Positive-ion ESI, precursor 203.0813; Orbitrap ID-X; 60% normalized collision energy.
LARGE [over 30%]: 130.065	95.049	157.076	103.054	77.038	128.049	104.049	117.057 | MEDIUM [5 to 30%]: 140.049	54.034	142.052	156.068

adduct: [M+H]+
formula: C11H10N2O2
smiles: O=C(O)Cc1cnn(-c2ccccc2)c1
